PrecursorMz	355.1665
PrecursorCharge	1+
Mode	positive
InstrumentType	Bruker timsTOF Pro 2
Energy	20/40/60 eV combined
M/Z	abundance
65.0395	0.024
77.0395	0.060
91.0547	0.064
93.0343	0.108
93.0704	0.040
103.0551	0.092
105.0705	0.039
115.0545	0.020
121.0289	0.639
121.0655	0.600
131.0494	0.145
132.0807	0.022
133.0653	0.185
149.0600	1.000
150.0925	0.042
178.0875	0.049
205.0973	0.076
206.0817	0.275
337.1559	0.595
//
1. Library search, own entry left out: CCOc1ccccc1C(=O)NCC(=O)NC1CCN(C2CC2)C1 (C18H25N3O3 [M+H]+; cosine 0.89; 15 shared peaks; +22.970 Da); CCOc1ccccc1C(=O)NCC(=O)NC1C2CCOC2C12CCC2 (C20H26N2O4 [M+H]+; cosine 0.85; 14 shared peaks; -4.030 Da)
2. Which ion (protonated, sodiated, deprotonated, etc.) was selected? [M+H]+
3. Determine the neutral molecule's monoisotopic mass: 354.1580
4. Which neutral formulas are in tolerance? C20H22N2O4 (+3.6 ppm), C10H24Cl2N10 (+8.4 ppm), C14H27FN2O5S (-9.2 ppm); 64 CHNOPSFCl formulas within 10 ppm
5. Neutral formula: C20H22N2O4
6. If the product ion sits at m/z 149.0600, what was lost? C11H14N2O2
7. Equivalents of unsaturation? 11
8. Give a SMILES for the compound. c12ccccc1C(NC(=O)CNC(=O)c1ccccc1OCC)C(O)C2
